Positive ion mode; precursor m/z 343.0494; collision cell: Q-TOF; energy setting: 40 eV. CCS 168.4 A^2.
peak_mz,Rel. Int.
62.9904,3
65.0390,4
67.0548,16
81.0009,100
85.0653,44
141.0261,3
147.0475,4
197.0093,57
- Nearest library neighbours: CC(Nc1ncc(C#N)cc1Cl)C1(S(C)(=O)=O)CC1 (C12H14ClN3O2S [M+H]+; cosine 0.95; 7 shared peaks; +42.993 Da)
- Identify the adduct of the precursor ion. [M+H]+
- Monoisotopic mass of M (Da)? 342.0417
- Which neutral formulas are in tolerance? C12H14ClF3N2O2S (+1.4 ppm), C11H16Cl2F4O3 (+2.5 ppm), C17H17Cl2FS (+2.7 ppm); 127 CHNOPSFCl formulas within 10 ppm
- Which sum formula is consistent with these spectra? C12H14ClF3N2O2S
- Which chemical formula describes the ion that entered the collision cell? C12H15ClF3N2O2S+
- Write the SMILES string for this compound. CC(Nc1ncc(C(F)(F)F)cc1Cl)C1(S(C)(=O)=O)CC1
